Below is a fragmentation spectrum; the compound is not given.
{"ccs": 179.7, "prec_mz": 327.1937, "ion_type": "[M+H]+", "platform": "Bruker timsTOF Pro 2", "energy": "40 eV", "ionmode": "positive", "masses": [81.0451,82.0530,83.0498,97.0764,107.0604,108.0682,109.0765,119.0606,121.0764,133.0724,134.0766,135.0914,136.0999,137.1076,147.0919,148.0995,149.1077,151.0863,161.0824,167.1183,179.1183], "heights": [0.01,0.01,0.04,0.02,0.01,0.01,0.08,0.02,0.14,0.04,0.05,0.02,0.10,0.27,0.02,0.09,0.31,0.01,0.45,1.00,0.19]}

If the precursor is [M+H]+, then M = 327.1937 - 1.0073 = 326.1864 Da.
For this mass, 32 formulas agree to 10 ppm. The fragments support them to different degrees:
C14H23FN6O2 -0.7 ppm, 98%
C17H22N6O +2.8 ppm, 97%
C14H26N6OS -7.5 ppm, 99%
Rather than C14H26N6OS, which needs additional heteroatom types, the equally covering C17H22N6O is selected (+2.8 ppm, RDBE 10).
Given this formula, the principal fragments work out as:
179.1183 C10H15N2O+, loss of C7H8N4
167.1183 C9H15N2O+, loss of C8H8N4
161.0824 C8H9N4+, loss of C9H14N2O
149.1077 C9H13N2+, loss of C8H10N4O
137.1076 C8H13N2+, loss of C9H10N4O
136.0999 C8H12N2+, loss of C9H11N4O
121.0764 C7H9N2+, loss of C10H14N4O
Fragment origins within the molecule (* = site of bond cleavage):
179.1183 *CC1CCOC1c1nccn1CC
167.1183 *C1CCOC1c1nccn1CC
161.0824 *CNc1nnc(C)c(C)c1C#N
With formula C17H22N6O, the structure that explains the spectrum is CCn1ccnc1C1OCCC1CNc1nnc(C)c(C)c1C#N.
